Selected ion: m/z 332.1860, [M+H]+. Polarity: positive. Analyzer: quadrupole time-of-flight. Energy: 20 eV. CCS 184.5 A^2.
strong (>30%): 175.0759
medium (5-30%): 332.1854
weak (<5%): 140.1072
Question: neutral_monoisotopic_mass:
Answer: 331.1784
Question: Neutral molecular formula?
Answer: C19H25NO4
Question: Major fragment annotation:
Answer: 175.0759 C11H11O2+, 140.1072 C8H14NO+
Question: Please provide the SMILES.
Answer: COc1ccc(C(=O)NC2CC(O)C23CCOCC3)cc1C1CC1
